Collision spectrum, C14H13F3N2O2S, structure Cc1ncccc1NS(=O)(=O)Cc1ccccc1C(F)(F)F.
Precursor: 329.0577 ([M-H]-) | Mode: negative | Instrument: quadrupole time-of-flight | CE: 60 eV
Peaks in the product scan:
91.031=100.0
105.046=38.1 = C6H5N2-
106.054=27.1
145.026=2.0 = C7H4F3-
